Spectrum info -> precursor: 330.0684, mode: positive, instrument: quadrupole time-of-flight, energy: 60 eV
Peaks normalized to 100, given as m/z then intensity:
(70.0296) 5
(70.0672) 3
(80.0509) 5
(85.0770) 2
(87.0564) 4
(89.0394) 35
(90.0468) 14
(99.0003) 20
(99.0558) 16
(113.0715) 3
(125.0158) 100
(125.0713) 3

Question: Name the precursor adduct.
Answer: [M+H]+
Question: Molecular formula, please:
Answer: C13H16ClN3O3S
Question: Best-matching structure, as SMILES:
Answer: Cc1cccc(Cl)c1S(=O)(=O)N1CC(N2CCNC2=O)C1
Question: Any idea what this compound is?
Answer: 1-[1-(2-chloro-6-methylbenzenesulfonyl)azetidin-3-yl]imidazolidin-2-one
